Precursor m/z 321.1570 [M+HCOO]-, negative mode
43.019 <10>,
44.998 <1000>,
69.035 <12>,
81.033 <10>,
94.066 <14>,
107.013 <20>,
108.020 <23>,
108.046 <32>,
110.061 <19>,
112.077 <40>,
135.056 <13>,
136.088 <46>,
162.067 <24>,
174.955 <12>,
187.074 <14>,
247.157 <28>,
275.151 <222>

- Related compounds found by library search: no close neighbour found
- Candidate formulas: C14H20N4O2 (+0.6 ppm), C14H28OS2 (+2.3 ppm), C11H21FN4O3 (-3.5 ppm), C9H21ClN8 (+3.7 ppm)
- What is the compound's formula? C14H20N4O2
- Annotate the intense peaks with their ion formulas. 275.151 C14H19N4O2-, 136.088 C7H10N3-, 112.077 C6H10NO-, 108.046 C6H6NO-
- What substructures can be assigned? alcohol; urea; pyrrolidine; pyrazole
- SMILES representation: O=C(Nc1cnn(CC2CC2)c1)N1CC(O)C2(CC2)C1
- Instrument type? Orbitrap ID-X, MSn scans merged into one pseudo-MS2
- Collision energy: stepped or merged NCE 15/20/40/60
